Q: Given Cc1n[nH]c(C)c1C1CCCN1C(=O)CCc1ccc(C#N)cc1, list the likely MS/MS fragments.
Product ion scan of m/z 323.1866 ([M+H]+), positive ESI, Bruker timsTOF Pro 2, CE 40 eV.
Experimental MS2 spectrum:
strong (>30%): 70.066 [C4H8N+] 130.066 [C9H8N+]
medium (5-30%): 149.108 [C9H13N2+] 97.077 [C5H9N2+] 103.055 [C8H7+]
weak (<5%): 109.078 [C6H9N2+] 108.082 [C7H10N+] 116.050 [C8H6N+] 68.050 [C4H6N+] 134.084 [C8H10N2+] 166.134 [C9H16N3+]
Ion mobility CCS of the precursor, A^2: 169.4
